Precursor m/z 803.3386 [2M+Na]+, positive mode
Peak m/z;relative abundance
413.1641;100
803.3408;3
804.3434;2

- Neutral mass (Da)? 390.1744
- Formula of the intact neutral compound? C24H23FN2O2
- State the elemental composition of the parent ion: C48H46F2N4NaO4+
- Formula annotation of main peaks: 413.1641 C24H23FN2NaO2+
- MS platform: Bruker timsTOF Pro 2
- Which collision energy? stepped 20/40/60 eV
- CCS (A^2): 270.6
